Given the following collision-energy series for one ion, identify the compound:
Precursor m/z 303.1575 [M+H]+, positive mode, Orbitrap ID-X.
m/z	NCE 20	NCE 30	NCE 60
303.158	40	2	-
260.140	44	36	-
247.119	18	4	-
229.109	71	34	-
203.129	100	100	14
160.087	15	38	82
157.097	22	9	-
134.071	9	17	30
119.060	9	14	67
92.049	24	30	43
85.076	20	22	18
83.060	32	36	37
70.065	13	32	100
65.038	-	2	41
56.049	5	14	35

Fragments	157.097 C7H13N2O2+; 85.076 C4H9N2+; 83.060 C4H7N2+; 70.065 C4H8N+; 56.049 C3H6N+
Formula	C14H18N6O2
Smiles	CCOC(=O)N1CCN(c2nnnn2-c2ccccc2)CC1
